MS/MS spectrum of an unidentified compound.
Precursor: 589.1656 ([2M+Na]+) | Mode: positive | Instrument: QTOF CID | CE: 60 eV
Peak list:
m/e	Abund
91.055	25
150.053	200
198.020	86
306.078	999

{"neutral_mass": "283.0878", "precursor_ion": "C26H34N2NaO8S2+", "fragments": "198.020 C6H9NNaO3S+, 150.053 C6H9NNaO2+", "diagnostic_ions": "91.055 = benzyl/tropylium", "formula": "C13H17NO4S", "rdbe": "6", "groups": "carboxylic acid, sulfonamide, benzene ring, piperidine", "smiles": "O=C(O)C1CCCN(S(=O)(=O)Cc2ccccc2)C1", "name": "1-phenylmethanesulfonylpiperidine-3-carboxylic acid"}
